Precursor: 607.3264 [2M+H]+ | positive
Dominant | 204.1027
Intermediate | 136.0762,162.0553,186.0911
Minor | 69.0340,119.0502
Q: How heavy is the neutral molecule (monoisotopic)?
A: 303.1583
Q: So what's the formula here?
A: C16H21N3O3
Q: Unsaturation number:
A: 8
Q: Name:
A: 3-cyclopropyl-1-[1-(2-ethyl-3-oxo-3,4-dihydro-2H-1,4-benzoxazin-7-yl)ethyl]urea
Q: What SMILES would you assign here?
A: CCC1Oc2cc(C(C)NC(=O)NC3CC3)ccc2NC1=O
Q: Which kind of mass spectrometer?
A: Bruker timsTOF Pro 2
Q: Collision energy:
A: 60 eV
Q: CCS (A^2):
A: 244.5
